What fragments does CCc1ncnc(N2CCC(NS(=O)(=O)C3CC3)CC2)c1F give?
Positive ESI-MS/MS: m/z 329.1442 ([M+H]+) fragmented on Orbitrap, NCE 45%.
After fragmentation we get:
[154.0774,1000] [208.1245,504] [91.0540,425] [329.1440,390] [180.0931,169] [195.1040,90] [182.0747,85] [196.0902,80]
